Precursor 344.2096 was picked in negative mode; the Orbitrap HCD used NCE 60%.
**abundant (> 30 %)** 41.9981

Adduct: [M-H]-
Neutral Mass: 345.2165
Formula: C18H27N5O2
Fragments: 41.9981 CNO-
Smiles: CC(C)c1nc(N2CCCC3(C2)NC(=O)NC3=O)cc(C(C)(C)C)n1
